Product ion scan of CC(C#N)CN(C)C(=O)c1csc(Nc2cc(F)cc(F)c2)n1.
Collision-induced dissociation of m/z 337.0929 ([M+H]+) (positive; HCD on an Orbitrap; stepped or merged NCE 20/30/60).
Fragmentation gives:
peak_list <- data.frame(mzs = c(71.990, 140.031, 169.987, 170.995, 184.003, 211.014, 257.019, 337.093),
  intensities = c(7, 20, 9, 20, 12, 19, 100, 16),
  ann = c(NA, NA, NA, NA, NA, "C9H5F2N2S+", NA, "C15H15F2N4OS+"))
